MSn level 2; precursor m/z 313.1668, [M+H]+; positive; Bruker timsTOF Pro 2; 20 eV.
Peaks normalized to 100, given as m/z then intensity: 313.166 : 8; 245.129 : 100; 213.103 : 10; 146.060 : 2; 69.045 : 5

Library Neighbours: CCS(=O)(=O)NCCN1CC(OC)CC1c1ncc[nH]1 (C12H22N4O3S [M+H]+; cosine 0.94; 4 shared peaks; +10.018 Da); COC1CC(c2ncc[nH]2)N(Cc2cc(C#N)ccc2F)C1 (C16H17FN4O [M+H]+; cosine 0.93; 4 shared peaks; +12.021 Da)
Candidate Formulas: C14H29FO2S2 (+0.7 ppm), C14H21FN4O3 (-0.8 ppm), C17H20N4O2 (+2.9 ppm), C17H28OS2 (+4.4 ppm), C9H25ClN8S (-5.2 ppm); 31 CHNOPSFCl formulas within 10 ppm
Formula: C17H20N4O2
Smiles: COc1cc(CN2CC(OC)CC2c2ncc[nH]2)ccc1C#N
